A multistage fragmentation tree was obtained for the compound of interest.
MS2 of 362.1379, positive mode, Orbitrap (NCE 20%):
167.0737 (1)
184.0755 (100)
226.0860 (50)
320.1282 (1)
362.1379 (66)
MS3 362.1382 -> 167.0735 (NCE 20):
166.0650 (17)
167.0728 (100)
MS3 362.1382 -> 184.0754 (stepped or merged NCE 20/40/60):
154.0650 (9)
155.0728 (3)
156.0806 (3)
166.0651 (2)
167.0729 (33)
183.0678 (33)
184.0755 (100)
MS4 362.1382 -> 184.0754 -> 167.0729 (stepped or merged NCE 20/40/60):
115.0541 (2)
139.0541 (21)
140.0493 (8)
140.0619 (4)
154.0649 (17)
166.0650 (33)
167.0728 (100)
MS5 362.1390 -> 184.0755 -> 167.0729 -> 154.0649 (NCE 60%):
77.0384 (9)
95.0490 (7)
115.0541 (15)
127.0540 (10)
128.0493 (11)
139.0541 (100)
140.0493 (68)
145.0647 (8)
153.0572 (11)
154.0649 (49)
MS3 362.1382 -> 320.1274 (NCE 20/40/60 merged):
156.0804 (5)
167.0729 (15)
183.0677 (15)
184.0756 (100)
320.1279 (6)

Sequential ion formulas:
C22H20NO4+ -(C10H11O4)-> C12H9N+
C22H20NO4+ -(C10H10O3)-> C12H10NO+ -(HO)-> C12H9N+ -(CH)-> C11H8N+
C22H20NO4+ -(C2H2O)-> C20H18NO3+
ADDUCT	[M+H]+
FORMULA	C22H19NO4
CLASS	Diphenylmethanes
SMILES	CC(=O)Oc1ccc(C(c2ccc(OC(C)=O)cc2)c2ccccn2)cc1
NAME	bisacodyl
